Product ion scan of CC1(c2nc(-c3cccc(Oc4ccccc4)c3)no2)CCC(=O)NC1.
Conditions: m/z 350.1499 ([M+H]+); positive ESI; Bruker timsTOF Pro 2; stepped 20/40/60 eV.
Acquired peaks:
69.0701:5 84.0810:9 98.0604:10 112.0759:100 141.0700:3 196.0760:4 211.0869:3 239.0822:4 321.1238:3 350.1508:61
CCS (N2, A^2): 179.8
